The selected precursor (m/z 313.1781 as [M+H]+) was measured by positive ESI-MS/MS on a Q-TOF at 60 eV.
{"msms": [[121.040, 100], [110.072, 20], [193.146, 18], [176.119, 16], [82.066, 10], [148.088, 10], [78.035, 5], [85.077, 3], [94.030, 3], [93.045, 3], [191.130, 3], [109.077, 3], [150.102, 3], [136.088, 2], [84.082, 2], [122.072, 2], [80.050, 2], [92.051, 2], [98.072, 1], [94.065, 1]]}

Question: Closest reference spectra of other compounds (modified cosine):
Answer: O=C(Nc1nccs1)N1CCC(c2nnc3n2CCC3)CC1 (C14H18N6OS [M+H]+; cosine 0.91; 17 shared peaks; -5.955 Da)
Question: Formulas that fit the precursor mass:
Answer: C13H29O6P (+2.1 ppm), C8H22ClFN10 (+2.2 ppm), C18H23F3O (+2.3 ppm), C16H20N6O (+3.1 ppm), C13H26F2N2O2S (+8.1 ppm); 30 CHNOPSFCl formulas within 10 ppm
Question: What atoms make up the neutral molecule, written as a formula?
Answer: C16H20N6O
Question: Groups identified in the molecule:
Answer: urea; pyridine; piperidine
Question: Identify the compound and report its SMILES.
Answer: C1Cc2nnc(C3CCN(C(=O)Nc4cccnc4)CC3)n2C1
